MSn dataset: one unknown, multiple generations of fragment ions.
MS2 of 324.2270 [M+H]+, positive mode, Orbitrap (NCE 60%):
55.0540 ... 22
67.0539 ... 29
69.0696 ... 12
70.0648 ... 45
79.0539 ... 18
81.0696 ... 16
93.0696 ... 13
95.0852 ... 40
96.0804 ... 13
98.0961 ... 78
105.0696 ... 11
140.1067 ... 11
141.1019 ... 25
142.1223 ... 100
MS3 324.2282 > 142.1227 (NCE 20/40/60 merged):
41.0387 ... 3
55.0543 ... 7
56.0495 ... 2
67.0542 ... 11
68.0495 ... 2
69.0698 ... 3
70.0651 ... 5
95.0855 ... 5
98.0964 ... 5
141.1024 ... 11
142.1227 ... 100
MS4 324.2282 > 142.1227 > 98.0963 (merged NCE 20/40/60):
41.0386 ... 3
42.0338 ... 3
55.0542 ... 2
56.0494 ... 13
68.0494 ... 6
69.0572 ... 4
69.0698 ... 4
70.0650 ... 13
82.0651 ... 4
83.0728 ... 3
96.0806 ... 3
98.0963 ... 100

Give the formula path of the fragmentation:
C17H30N3O3+ -(C9H14N2O2)-> C8H16NO+ -(C2H4O)-> C6H12N+
1. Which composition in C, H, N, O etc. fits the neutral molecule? C17H29N3O3
2. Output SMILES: C1(C2CCN(C(=O)NC3CCN(C(C)=O)CC3C)C2)CCOC1
